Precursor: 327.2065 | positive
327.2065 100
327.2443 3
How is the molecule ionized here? [M+H]+. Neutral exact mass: 326.1994. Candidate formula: C20H26N2O2. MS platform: Orbitrap ID-X. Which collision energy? NCE 20%.
